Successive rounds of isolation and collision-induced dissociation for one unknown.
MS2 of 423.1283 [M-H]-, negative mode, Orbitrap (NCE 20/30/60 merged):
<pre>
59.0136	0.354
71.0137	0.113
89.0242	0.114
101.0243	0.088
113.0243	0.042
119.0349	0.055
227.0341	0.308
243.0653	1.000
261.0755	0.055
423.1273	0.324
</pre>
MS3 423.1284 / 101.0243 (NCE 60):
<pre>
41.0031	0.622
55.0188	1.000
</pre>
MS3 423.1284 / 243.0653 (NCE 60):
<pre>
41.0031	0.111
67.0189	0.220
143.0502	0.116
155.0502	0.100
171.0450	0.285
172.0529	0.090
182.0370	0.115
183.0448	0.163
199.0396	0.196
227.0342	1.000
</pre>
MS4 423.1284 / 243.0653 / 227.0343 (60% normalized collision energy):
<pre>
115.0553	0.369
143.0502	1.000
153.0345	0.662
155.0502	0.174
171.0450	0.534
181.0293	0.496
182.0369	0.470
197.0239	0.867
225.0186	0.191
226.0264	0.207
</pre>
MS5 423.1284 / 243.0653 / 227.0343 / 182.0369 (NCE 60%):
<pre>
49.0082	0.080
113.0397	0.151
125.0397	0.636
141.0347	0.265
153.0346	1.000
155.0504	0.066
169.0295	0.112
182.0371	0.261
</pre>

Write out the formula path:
C20H23O10-, minus C16H18O7 gives C4H5O3-
C20H23O10-, minus C6H12O6 gives C14H11O4-, minus CH4 gives C13H7O4-, minus CHO2 gives C12H6O2-
Q: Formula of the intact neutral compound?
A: C20H24O10
Q: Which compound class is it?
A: Coumarins and derivatives / Furanocoumarins
Q: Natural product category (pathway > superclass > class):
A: Shikimates and Phenylpropanoids; Coumarins; Furocoumarins
Q: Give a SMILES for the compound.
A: CC(C)(OC1OC(CO)C(O)C(O)C1O)C1Cc2cc3ccc(=O)oc3c(O)c2O1
Q: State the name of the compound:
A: Isorutarin
